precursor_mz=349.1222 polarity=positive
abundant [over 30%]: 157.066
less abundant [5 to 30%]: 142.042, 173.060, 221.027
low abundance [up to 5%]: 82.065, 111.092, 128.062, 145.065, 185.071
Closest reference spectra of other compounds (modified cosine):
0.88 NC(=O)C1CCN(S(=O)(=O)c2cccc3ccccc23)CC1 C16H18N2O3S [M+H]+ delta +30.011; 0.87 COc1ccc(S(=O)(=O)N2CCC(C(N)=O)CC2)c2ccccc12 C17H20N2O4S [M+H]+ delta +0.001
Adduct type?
[M+H]+
Determine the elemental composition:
C17H20N2O4S
Formula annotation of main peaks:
221.027 C11H9O3S+; 157.066 C11H9O+; 142.042 C10H6O+
Which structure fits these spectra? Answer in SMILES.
C(N)(=O)C1CCN(S(=O)(=O)c2ccc3cc(OC)ccc3c2)CC1
Structure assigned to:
1-[(6-methoxynaphthalen-2-yl)sulfonyl]piperidine-4-carboxamide
Instrument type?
Bruker timsTOF Pro 2
CE:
40 eV
Collision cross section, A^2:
179.5
